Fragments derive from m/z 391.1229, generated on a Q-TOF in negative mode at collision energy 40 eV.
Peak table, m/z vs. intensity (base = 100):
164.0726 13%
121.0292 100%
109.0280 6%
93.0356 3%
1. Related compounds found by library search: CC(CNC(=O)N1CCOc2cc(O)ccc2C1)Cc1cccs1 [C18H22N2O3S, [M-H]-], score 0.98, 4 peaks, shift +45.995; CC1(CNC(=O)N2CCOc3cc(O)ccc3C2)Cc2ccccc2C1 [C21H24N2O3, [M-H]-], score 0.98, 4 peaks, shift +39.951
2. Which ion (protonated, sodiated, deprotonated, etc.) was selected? [M-H]-
3. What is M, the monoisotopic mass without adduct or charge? 392.1303
4. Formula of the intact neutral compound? C20H22ClFN2O3
5. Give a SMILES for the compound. CC(C)(CNC(=O)N1CCOc2cc(O)ccc2C1)c1cccc(Cl)c1F
